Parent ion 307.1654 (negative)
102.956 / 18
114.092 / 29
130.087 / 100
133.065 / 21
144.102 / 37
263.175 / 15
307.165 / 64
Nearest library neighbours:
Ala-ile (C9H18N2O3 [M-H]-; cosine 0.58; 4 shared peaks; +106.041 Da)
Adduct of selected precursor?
[M-H]-
Theoretical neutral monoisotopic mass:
308.1736
Which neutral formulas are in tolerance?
C9H21FN8O3 (+2.0 ppm), C16H24N2O4 (-3.0 ppm), C15H27F2O2P (+3.3 ppm); 10 CHNOPSFCl formulas within 5 ppm
Suggest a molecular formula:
C16H24N2O4
Class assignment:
Peptidomimetics / Hybrid peptides
NP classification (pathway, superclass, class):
Amino acids and Peptides > Small peptides
Structure, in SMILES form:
CC(C)CC(NC(=O)C(O)C(N)Cc1ccccc1)C(=O)O
What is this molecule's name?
Bestatin
Known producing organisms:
Streptomyces olivoreticuli, Streptomyces abikoensis
Which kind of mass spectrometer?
Orbitrap ID-X
Energy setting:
30% (normalized)
